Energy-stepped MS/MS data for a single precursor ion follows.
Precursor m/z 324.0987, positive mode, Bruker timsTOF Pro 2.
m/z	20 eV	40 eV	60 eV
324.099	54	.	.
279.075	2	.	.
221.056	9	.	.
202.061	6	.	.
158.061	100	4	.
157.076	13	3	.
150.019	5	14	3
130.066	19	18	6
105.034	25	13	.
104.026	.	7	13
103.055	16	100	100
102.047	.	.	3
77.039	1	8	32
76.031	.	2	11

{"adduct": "[M+H]+", "fragments": "158.061 C10H8NO+, 157.076 C10H9N2+, 150.019 C7H4NO3+, 130.066 C9H8N+, 105.034 C7H5O+, 77.039 C6H5+, 76.031 C6H4+", "formula": "C17H13N3O4", "smiles": "O=C(NCc1coc(-c2ccccc2)n1)c1cccc([N+](=O)[O-])c1"}
